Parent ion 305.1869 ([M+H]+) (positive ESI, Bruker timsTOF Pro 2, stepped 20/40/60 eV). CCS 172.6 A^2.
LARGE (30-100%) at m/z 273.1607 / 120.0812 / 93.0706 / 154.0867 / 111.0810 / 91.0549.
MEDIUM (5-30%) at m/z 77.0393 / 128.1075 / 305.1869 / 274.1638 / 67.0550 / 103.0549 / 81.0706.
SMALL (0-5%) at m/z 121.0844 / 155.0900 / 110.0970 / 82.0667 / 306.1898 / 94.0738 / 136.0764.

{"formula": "C17H24N2O3", "smiles": "COC(CNC(=O)N1C2CCC1C(CO)C2)c1ccccc1"}
